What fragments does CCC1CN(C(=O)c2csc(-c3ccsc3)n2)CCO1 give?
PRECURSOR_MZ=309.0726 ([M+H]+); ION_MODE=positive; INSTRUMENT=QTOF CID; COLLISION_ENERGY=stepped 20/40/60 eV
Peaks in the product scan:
{98.097, 93}
{122.006, 469}
{138.968, 34}
{165.979, 306}
{192.989, 39}
{193.973, 1000}
{211.984, 33}
{237.016, 326}
{238.010, 84}
{309.073, 501}
